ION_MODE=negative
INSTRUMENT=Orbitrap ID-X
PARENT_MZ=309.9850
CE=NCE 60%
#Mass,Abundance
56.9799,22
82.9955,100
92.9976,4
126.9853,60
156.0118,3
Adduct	[M-H]-
Neutral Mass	310.9922
Precursor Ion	C12H8NO5S2-
Fragments	156.0118 C6H6NO2S-, 126.9853 C5H3O2S-, 82.9955 C4H3S-
Formula	C12H9NO5S2
Rdbe	9
Groups	carboxylic acid; amide; sulfonamide; benzene ring; thiophene
Smiles	O=C(O)c1ccc(C(=O)NS(=O)(=O)c2ccccc2)s1
